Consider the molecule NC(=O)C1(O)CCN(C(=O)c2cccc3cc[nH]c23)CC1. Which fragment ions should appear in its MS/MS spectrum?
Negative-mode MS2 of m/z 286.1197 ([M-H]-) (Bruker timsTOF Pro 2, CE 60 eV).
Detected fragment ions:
         m/z  intensidade   atribuição
    114.0352           49       C8H4N-
    116.0511           74       C8H6N-
    141.0460          100      C9H5N2-
    159.0549           10     C9H7N2O-
